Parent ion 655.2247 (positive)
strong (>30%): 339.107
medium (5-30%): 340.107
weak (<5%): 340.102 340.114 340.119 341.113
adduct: [2M+Na]+
formula: C15H16N4O4
instrument: Bruker timsTOF Pro 2
collision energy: 20/40/60 eV combined
ccs: 249.0
